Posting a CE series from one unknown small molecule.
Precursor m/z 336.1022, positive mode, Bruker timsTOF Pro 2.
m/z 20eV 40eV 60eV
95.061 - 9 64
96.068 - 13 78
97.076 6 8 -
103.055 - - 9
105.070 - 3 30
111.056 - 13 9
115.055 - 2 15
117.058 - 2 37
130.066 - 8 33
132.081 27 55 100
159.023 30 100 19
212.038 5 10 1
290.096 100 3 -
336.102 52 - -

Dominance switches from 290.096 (C14H16N3O2S+) to 132.081 (C9H10N+) across the collision energy range.
Adduct: [M+H]+
Formula: C15H17N3O4S
Smiles: Cc1c(S(=O)(=O)N2CCc3ccccc3C2C(=O)O)cnn1C
Name: 2-[(1,5-dimethyl-1H-pyrazol-4-yl)sulfonyl]-1,2,3,4-tetrahydroisoquinoline-1-carboxylic acid
